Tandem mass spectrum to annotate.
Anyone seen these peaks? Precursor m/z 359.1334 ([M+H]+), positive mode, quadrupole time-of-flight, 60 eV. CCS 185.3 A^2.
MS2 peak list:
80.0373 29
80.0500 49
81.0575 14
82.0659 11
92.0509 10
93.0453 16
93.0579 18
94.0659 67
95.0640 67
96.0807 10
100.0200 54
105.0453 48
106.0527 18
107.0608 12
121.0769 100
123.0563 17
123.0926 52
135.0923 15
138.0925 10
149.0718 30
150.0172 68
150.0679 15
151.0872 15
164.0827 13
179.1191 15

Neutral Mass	358.1253
Precursor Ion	C15H18F3N4O3+
Fragments	150.0172 C5H3F3NO+; 107.0608 C6H7N2+; 106.0527 C6H6N2+; 80.0373 C4H4N2+
Formula	C15H17F3N4O3
Rdbe	8
Groups	amide, pyrazole, trifluoromethyl
Smiles	C1(C)OC(C)Cc2c1nn(C)c2C(=O)NCc1cc(C(F)(F)F)no1
